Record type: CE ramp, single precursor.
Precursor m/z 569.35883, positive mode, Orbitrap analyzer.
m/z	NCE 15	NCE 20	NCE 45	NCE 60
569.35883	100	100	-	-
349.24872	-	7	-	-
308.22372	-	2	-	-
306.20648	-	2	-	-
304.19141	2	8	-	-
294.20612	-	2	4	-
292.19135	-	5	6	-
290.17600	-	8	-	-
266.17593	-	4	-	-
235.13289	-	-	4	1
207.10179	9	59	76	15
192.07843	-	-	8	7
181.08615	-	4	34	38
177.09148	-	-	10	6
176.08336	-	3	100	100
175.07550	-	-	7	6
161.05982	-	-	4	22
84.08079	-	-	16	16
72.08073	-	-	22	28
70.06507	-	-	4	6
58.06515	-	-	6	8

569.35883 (C33H49N2O6+) dominates at low energy and 176.08336 (C11H12O2+) at high energy.
Question: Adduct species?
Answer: [M+H]+
Question: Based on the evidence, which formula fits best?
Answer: C33H48N2O6
Question: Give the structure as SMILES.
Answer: COc1cc(C=CCCCN2CCCN(CCCC=Cc3cc(OC)c(OC)c(OC)c3)CC2)cc(OC)c1OC
